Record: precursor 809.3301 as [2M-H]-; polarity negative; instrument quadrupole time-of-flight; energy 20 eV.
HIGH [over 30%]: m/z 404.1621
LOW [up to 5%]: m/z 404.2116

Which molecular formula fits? C23H23N3O4
Precursor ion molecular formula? C46H45N6O8-
